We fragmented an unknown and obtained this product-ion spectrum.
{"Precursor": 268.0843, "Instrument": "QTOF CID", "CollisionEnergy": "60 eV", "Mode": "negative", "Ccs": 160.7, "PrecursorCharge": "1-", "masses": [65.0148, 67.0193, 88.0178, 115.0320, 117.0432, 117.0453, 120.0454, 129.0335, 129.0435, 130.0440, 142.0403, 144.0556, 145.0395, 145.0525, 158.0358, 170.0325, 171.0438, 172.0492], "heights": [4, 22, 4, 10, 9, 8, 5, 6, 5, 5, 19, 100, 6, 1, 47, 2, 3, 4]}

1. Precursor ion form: [M-H]-
2. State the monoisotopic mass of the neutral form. 269.0913
3. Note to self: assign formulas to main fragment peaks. 144.0556 C8H6N3-, 142.0403 C8H4N3-, 67.0193 C4H3O-
4. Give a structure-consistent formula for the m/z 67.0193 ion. C4H3O-
5. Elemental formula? C13H11N5O2
6. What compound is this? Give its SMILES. Cc1c(NC(=O)c2ccco2)cccc1-n1cnnn1
